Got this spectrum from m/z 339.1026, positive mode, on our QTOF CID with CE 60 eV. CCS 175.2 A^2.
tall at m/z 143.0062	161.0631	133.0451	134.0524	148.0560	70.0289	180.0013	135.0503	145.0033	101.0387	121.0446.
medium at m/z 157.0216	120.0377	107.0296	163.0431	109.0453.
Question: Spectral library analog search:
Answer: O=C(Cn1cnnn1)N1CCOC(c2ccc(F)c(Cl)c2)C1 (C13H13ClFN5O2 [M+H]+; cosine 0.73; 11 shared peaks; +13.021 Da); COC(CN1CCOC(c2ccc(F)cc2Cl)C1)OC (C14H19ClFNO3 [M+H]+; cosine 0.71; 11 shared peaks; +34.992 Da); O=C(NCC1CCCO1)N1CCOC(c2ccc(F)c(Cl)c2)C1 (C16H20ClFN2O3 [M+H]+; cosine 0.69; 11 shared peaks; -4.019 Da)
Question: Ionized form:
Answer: [M+H]+
Question: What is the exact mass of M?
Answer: 338.0946
Question: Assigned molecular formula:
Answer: C15H16ClFN4O2
Question: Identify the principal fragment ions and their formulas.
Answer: 161.0631 C10H8FN+; 148.0560 C9H7FN+; 143.0062 C7H5ClF+; 134.0524 C9H7F+; 133.0451 C9H6F+
Question: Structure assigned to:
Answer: 2-(2-chloro-4-fluorophenyl)-4-(1-ethyl-1H-1,2,3-triazole-5-carbonyl)morpholine
Question: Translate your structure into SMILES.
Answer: CCn1nncc1C(=O)N1CCOC(c2ccc(F)cc2Cl)C1
